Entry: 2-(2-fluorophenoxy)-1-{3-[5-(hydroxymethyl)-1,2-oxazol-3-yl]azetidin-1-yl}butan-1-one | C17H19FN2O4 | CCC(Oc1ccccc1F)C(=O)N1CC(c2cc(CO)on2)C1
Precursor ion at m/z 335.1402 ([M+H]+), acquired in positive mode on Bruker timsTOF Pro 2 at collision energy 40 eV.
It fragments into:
W, below 5%: 123.0571 113.0401 [C6H6FO+]
M, 5-30%: 195.1136 167.0822 111.0246 [C6H4FO+] 108.0455 97.0456 [C6H6F+] 82.0290 [C4H4NO+] 80.0498 [C5H6N+] 70.0654 [C4H8N+] 68.0498 [C4H6N+]
S, above 30% of base peak: 209.0926 [C10H13N2O3+] 155.0824 153.0718 [C9H10FO+] 126.0557 125.0407 [C7H6FO+]
